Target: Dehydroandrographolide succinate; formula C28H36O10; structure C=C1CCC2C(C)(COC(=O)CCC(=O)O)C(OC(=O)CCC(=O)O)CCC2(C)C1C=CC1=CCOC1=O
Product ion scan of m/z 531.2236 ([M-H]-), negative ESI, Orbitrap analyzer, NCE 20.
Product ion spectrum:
ABUNDANT (>30%):
99.0082
LESS ABUNDANT (5-30%):
431.2065
